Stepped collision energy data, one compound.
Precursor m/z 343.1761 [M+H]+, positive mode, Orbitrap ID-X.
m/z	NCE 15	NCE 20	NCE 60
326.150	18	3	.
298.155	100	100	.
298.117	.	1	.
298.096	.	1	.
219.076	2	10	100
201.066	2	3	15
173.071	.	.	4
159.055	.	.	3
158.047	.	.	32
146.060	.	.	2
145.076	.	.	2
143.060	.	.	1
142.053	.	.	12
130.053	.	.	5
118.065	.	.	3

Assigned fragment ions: 326.150 C18H20N3O3+, 298.155 C17H20N3O2+, 201.066 C11H9N2O2+, 158.047 C9H6N2O+, 142.053 C9H6N2+. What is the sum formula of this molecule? C18H22N4O3. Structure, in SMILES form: c1(OC)ccc(-n2ccc(C(=O)NC3(C(N)=O)CCCCC3)n2)cc1.
